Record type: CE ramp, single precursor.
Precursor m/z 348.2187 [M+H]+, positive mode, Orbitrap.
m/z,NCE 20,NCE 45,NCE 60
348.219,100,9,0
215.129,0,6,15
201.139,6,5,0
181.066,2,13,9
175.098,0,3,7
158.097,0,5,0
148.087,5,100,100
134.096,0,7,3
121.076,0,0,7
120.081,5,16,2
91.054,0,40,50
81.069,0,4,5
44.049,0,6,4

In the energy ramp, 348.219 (C21H26N5+) starts as the base peak and 148.087 (C8H10N3+) ends as it.
{"formula": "C21H25N5", "smiles": "Cc1cc(N2CC3CN(Cc4ccccc4)CC3C2)n2nc(C)cc2n1"}
